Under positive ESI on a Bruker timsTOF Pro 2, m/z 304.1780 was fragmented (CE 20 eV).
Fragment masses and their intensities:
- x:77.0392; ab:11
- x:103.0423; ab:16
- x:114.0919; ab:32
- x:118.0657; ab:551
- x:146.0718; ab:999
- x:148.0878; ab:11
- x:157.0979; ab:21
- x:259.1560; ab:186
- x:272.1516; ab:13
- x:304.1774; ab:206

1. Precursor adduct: [M+H]+
2. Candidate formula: C15H21N5O2
3. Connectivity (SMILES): COCC1(C(N)=O)CCCN1Cc1ccc2c(c1)nnn2C
